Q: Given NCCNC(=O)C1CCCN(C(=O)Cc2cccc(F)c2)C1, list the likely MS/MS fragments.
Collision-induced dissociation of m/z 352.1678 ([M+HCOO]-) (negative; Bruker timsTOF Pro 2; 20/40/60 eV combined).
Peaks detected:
Intense, > 30 % | 135.0250 / 170.1295 / 306.1615
Faint, ≤ 5 % | 101.0741 / 127.0859
Collision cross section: 181.3
